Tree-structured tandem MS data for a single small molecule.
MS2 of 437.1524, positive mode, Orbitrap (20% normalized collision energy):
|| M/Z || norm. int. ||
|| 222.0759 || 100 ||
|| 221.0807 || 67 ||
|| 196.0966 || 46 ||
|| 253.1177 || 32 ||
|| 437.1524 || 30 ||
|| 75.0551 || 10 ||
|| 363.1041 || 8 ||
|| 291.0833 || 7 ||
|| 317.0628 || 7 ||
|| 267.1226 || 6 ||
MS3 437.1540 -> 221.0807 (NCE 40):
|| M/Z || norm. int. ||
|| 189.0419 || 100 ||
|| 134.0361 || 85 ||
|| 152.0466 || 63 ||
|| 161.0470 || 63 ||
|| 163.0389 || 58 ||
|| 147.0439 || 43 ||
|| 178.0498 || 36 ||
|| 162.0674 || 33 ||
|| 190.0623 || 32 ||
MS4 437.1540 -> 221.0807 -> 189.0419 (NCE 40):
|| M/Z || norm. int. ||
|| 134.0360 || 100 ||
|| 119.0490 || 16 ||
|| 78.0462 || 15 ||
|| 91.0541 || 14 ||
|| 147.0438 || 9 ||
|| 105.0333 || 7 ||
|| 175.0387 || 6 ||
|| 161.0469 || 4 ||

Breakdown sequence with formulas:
C18H24F3N2O7+ -(C6H11F3N2O3)-> C12H13O4+
1. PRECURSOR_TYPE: [M+H]+
2. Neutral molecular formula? C18H23F3N2O7
3. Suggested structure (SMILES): CCOC(=O)C1C(c2cc(OC)c(OC)c(OC)c2)NC(=O)N(C)C1(O)C(F)(F)F
